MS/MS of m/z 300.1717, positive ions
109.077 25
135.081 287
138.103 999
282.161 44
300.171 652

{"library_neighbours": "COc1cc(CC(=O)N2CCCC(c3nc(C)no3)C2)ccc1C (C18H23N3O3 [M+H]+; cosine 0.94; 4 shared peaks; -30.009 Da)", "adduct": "[M+H]+", "candidate_formulas": "C10H21N9S (+1.2 ppm), C8H23FN7O2P (+3.1 ppm), C17H21N3O2 (+3.5 ppm), C12H22ClN7 (+6.4 ppm); 22 CHNOPSFCl formulas within 10 ppm", "formula": "C17H21N3O2", "fragments": "282.161 C17H20N3O+; 138.103 C7H12N3+; 135.081 C9H11O+", "smiles": "COc1cccc(C(C)C(=O)N2CCC(c3ccn[nH]3)C2)c1", "name": "2-(3-methoxyphenyl)-1-[3-(1H-pyrazol-5-yl)pyrrolidin-1-yl]propan-1-one", "instrument": "Bruker timsTOF Pro 2", "collision_energy": "20 eV", "ccs": "169.6"}
